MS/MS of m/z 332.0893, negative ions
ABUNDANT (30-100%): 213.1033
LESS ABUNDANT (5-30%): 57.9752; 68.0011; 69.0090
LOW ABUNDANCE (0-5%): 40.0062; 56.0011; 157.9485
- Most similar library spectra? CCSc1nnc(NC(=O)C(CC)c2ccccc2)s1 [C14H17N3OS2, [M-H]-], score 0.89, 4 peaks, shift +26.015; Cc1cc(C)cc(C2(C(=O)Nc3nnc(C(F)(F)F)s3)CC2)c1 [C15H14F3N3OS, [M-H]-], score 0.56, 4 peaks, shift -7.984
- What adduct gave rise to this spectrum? [M-H]-
- Formula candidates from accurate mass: C16H19N3OS2 (-1.1 ppm), C11H11F4N7O (+1.4 ppm), C8H12F5N7O2 (-2.1 ppm); 35 CHNOPSFCl formulas within 5 ppm
- So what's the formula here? C16H19N3OS2
- Index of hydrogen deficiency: 9
- Best-matching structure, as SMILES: CCSc1nnc(NC(=O)C2(c3ccccc3)CCCC2)s1
- MS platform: Orbitrap ID-X
- Collision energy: 60% (normalized)
